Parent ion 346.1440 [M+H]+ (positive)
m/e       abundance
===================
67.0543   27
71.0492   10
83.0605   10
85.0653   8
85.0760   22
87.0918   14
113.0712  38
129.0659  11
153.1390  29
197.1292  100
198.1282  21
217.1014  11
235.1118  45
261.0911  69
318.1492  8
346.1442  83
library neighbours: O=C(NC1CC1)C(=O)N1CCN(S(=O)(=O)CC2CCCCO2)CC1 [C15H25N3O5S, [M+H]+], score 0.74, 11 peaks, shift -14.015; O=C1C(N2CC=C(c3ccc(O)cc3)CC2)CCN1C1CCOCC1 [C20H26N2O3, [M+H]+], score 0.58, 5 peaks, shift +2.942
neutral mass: 345.1358
candidate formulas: C9H22Cl2FN9 (+2.3 ppm), C14H23N3O5S (+2.6 ppm), C16H20N5O2P (+3.7 ppm), C13H26Cl2FN3O2 (-5.5 ppm), C14H24ClN5OS (-6.6 ppm); 65 CHNOPSFCl formulas within 10 ppm
formula: C14H23N3O5S
fragments: 261.0911 C10H17N2O4S+, 235.1118 C9H19N2O3S+, 217.1014 C9H17N2O2S+, 129.0659 C5H9N2O2+, 113.0712 C5H9N2O+, 87.0918 C4H11N2+, 85.0760 C4H9N2+, 67.0543 C5H7+
smiles: C(=O)(C(=O)NC1CC1)N1CCN(S(=O)(=O)CC2CCCO2)CC1
instrument: Bruker timsTOF Pro 2
collision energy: stepped 20/40/60 eV
ccs: 176.8
